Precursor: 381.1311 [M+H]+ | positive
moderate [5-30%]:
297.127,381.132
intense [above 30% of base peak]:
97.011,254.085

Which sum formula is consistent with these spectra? C18H24N2O3S2. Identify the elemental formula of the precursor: C18H25N2O3S2+. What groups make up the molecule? amide, sulfonamide, benzene ring, thiophene. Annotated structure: O=S(=O)(c1cc(C(=O)N(C)Cc2cccs2)ccc1C)N(CC)CC. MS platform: Bruker timsTOF Pro 2. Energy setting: 20 eV. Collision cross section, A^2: 189.0.
